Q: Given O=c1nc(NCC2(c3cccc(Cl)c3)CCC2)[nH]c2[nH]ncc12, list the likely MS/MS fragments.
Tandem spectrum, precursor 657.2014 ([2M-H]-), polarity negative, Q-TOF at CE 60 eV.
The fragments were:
133.0146 : 2
162.0423 : 44
165.0452 : 2
165.0494 : 4
191.0365 : 7
328.0976 : 100
CCS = 249.6
